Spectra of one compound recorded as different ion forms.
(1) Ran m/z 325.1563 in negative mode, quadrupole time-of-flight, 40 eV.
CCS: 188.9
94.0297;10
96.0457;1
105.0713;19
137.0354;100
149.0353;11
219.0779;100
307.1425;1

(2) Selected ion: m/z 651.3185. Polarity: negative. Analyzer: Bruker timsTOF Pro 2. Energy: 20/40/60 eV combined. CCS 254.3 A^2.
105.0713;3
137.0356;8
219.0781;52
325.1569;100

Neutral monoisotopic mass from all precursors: 326.1636 from 325.1563 as [M-H]-, 326.1629 from 651.3185 as [2M-H]-.
Predicted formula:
C19H22N2O3
Major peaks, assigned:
from the [2M-H]- precursor, 325.1569 C19H21N2O3-, 219.0781 C11H11N2O3-, 137.0356 C6H5N2O2-, 105.0713 C8H9-
Deduced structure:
Cc1cccc(CC2(O)CCN(C(=O)c3cc[nH]c(=O)c3)CC2)c1
What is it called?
4-{4-hydroxy-4-[(3-methylphenyl)methyl]piperidine-1-carbonyl}-1,2-dihydropyridin-2-one
